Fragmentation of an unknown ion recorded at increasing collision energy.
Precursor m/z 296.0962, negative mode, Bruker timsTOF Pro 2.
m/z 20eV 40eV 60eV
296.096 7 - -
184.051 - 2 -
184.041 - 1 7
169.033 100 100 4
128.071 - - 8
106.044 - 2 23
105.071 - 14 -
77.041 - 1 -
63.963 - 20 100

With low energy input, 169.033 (C8H9O2S-) is the prominent product ion; with high energy input, 63.963 (O2S-) is.
1. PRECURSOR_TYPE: [M-H]-
2. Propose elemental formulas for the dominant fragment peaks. 169.033 C8H9O2S-, 105.071 C8H9-, 63.963 O2S-
3. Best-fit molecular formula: C14H19NO4S
4. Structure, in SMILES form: CCc1ccccc1S(=O)(=O)N1CCCC1(C)C(=O)O
